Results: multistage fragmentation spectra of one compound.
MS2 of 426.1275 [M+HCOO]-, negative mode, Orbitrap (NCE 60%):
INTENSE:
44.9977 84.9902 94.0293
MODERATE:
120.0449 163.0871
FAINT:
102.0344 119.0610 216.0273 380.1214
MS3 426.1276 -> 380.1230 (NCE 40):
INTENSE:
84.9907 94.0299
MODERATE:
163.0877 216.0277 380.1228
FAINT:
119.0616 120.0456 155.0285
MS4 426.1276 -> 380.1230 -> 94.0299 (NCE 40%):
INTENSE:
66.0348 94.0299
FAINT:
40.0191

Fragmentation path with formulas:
C19H19F3N3O5- -(CH2O2)-> C18H17F3N3O3-
{"formula": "C18H18F3N3O3", "smiles": "O=C(NCc1ccc(OC(F)(F)F)cc1)c1cncc(N2CCOCC2)c1"}
